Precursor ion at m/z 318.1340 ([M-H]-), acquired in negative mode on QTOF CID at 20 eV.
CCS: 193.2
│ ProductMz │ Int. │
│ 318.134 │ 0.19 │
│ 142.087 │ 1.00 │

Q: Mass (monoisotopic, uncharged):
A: 319.1420
Q: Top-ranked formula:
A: C17H21NO5
Q: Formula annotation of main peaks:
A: 142.087 C7H12NO2-
Q: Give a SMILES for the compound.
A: CC1(C(=O)O)CCCN(C(=O)Cc2ccc3c(c2)OCCO3)C1
